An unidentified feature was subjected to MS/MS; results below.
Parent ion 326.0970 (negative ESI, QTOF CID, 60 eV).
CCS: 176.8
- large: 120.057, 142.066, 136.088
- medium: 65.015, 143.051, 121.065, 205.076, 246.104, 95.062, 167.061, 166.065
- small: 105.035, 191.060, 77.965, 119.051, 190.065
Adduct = [M-H]-
Neutral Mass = 327.1041
Precursor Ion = C17H16N3O2S-
Fragments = 136.088 C7H10N3-, 120.057 C6H6N3-, 95.062 C5H7N2-
Formula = C17H17N3O2S
Rdbe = 11
Groups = aniline nitrogen; sulfonamide; benzene ring; pyrimidine
Smiles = CCc1cc(NS(=O)(=O)c2cccc3ccccc23)nc(C)n1
